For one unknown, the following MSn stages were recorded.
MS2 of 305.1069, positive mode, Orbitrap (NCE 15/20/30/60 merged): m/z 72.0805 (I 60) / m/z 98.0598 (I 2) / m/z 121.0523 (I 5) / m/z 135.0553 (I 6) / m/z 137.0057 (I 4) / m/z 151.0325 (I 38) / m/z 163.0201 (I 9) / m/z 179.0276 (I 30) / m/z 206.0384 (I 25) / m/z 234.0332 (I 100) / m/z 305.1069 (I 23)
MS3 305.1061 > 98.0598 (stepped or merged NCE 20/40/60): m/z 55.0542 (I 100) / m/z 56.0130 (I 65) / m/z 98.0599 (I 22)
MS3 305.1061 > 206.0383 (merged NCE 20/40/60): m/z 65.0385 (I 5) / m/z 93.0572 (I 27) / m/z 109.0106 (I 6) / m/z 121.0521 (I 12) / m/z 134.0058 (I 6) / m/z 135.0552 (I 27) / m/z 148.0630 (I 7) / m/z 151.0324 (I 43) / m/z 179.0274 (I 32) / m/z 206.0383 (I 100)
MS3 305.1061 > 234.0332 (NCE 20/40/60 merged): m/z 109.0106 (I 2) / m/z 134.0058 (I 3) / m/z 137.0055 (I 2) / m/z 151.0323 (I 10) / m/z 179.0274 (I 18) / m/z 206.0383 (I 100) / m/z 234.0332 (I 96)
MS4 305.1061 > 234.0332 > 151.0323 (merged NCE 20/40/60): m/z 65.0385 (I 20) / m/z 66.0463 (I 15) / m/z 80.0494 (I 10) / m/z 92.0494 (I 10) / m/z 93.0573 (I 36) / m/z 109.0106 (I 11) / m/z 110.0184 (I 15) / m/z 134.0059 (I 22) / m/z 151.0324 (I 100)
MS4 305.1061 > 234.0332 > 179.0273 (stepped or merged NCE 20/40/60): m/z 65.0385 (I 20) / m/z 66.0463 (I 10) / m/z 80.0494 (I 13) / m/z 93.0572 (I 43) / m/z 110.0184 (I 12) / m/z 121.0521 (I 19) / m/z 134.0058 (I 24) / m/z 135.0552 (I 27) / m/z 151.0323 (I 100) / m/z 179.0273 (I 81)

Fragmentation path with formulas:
C14H17N4O2S+ -(C5H9NO)-> C9H8N3OS+
C14H17N4O2S+ -(C4H9N)-> C10H8N3O2S+ -(C2HNO)-> C8H7N2OS+
1. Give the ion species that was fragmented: [M+H]+
2. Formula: C14H16N4O2S
3. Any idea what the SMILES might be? Cc1ccc(C(c2sc3ncnn3c2O)N2CCCC2)o1
